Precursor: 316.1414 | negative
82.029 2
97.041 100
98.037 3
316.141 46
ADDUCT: [M-H]-
FORMULA: C15H19N5O3
FRAGMENTS: 97.041 C4H5N2O-
GROUPS: amide; tertiary amine
SMILES: CCn1nc2c(cc1=O)CN(CC(=O)Nc1cc(C)on1)CC2
NAME: 2-{2-ethyl-3-oxo-2H,3H,5H,6H,7H,8H-pyrido[4,3-c]pyridazin-6-yl}-N-(5-methyl-1,2-oxazol-3-yl)acetamide
INSTRUMENT: Bruker timsTOF Pro 2
COLLISION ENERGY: 20 eV
CCS: 184.6
